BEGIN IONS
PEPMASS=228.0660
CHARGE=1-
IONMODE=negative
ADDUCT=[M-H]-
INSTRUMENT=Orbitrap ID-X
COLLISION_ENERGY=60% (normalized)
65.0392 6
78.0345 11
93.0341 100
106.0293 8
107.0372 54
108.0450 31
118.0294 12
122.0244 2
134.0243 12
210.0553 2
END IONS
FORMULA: C13H11NO3
PRECURSOR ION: C13H10NO3-
FRAGMENTS: 134.0243 C7H4NO2-; 118.0294 C7H4NO-; 108.0450 C6H6NO-; 107.0372 C6H5NO-; 106.0293 C6H4NO-; 93.0341 C6H5O-; 78.0345 C5H4N-; 65.0392 C5H5-
NAME: osalmid
SMILES: O=C(Nc1ccc(O)cc1)c1ccccc1O
